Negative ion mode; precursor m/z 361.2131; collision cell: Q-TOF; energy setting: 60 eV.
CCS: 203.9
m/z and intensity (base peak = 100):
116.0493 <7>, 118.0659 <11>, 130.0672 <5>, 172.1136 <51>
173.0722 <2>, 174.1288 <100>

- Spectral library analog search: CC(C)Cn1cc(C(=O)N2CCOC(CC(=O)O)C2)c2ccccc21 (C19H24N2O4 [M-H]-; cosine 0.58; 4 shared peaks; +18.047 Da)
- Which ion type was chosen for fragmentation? [M+HCOO]-
- Molecule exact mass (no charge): 316.2151
- Possible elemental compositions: C19H28N2O2 (-0.6 ppm), C12H28N8S (-2.7 ppm), C16H29FN2O3 (-4.2 ppm); 11 CHNOPSFCl formulas within 10 ppm
- Give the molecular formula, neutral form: C19H28N2O2
- Identify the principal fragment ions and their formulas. 174.1288 C12H16N-; 172.1136 C12H14N-; 118.0659 C8H8N-
- Resolved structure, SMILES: O=C(NC1CCCCC1O)C(c1cccnc1)C1CCCCC1
